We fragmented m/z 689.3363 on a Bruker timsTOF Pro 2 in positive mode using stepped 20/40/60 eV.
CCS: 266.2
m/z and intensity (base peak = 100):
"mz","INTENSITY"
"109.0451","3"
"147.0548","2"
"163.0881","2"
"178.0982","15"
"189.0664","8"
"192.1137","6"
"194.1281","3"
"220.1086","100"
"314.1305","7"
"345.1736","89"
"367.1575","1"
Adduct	[2M+H]+
Neutral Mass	344.1649
Fragments	314.1305 C17H17FN3O2+, 220.1086 C11H14N3O2+, 189.0664 C10H9N2O2+
Diagnostic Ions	109.0451 = fluorobenzyl
Formula	C18H21FN4O2
Name	N-[(3-fluorophenyl)methyl]-1-methyl-2-(1-methyl-1H-pyrazol-4-yl)-6-oxopiperidine-3-carboxamide
Smiles	CN1C(=O)CCC(C(=O)NCc2cccc(F)c2)C1c1cnn(C)c1
